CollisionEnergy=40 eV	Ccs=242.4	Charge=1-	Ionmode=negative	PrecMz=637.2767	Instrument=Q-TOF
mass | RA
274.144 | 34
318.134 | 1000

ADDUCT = [2M-H]-
NEUTRAL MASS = 319.1420
FORMULA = C17H21NO5
FRAGMENTS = 318.134 C17H20NO5-; 274.144 C16H20NO3-
SMILES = O=C(O)C1CN(C(=O)C2(c3ccccc3)CCOCC2)CCO1
NAME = 4-(4-phenyloxane-4-carbonyl)morpholine-2-carboxylic acid
